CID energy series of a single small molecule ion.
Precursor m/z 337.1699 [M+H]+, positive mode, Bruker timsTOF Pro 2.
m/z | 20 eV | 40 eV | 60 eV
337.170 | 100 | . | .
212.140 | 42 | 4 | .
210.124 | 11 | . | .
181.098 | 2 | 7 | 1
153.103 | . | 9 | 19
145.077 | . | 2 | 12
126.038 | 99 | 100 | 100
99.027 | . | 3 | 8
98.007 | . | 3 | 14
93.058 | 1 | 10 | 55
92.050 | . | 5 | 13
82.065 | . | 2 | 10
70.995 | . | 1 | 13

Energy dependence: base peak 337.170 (C16H25N4O2S+) at low CE -> 126.038 (C6H8NS+) at high CE.
Major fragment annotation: 212.140 C10H18N3O2+; 210.124 C10H16N3O2+; 153.103 C8H13N2O+; 126.038 C6H8NS+; 98.007 C4H4NS+; 93.058 C6H7N+; 92.050 C6H6N+
What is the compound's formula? C16H24N4O2S
Enter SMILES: CCc1ncc(CN(C)CCN2C(=O)NC3(CCCC3)C2=O)s1
